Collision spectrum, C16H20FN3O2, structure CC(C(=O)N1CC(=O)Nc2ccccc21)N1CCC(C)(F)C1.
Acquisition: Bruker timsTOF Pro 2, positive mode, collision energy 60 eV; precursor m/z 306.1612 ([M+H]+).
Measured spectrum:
ProductMz, intensity
82.066, 52
83.086, 26
84.082, 219
94.066, 26
95.073, 26
108.081, 23
110.097, 999
119.074, 22
130.103, 727
